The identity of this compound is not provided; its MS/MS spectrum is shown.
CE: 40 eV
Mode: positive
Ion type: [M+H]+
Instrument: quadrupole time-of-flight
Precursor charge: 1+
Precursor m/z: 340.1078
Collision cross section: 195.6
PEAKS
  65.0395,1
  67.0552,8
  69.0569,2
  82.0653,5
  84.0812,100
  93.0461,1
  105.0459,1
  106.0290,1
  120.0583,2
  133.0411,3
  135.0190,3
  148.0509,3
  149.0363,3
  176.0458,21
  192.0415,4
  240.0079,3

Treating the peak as [M+H]+ leaves a neutral of 340.1078 - 1.0073 = 339.1005 Da.
formula_candidates=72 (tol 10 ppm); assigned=C13H17N5O4S; error=+1.2 ppm; rdbe=8
Observed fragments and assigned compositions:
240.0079 C8H6N3O4S+, loss of C5H12N2
176.0458 C8H6N3O2+, loss of C5H12N2O2S
84.0812 C5H10N+, loss of C8H8N4O4S
82.0653 C5H8N+, loss of C8H10N4O4S
67.0552 C5H7+, loss of C8H11N5O4S
The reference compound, Cn1c(=O)[nH]c(=O)c2cc(S(=O)(=O)NC(CN)C3CC3)cnc21, has the formula C13H17N5O4S.
